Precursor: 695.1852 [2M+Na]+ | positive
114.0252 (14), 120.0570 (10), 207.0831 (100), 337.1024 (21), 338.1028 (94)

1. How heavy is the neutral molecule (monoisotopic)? 336.0966
2. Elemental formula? C16H20N2O2S2
3. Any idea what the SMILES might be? c1(C)nnsc1CS(=O)(=O)c1ccc(C2CCCCC2)cc1
4. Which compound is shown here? 5-[(4-cyclohexylbenzenesulfonyl)methyl]-4-methyl-1,2,3-thiadiazole
5. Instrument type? Bruker timsTOF Pro 2
6. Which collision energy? 60 eV
7. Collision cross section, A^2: 271.7
